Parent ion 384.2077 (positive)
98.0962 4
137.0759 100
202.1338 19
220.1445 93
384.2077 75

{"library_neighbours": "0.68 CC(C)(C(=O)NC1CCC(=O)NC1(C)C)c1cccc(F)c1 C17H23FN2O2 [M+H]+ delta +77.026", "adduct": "[M+H]+", "neutral_mass": "383.2009", "formula": "C22H26FN3O2", "precursor_ion": "C22H27FN3O2+", "groups": "amide, benzene ring, pyridine, piperidine, aryl fluoride", "smiles": "CC(C)(C(=O)N1CCC(CNC(=O)c2ccccn2)CC1)c1ccc(F)cc1", "instrument": "Orbitrap ID-X", "collision_energy": "20% (normalized)"}
